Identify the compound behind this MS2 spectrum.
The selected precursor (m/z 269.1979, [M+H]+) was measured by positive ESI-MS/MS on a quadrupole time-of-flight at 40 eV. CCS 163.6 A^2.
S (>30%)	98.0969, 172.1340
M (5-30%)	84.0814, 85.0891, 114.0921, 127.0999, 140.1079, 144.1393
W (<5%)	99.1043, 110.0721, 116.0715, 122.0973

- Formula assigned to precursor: C13H25N4O2+
- Which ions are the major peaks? 172.1340 C9H18NO2+, 98.0969 C6H12N+, 84.0814 C5H10N+
- To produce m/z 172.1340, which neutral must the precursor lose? C4H7N3
- Give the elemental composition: C13H24N4O2
- Substructure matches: methoxy, tertiary amine, morpholine
- Predicted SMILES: CCn1ncnc1CN1CC(COC)OC(C)(C)C1
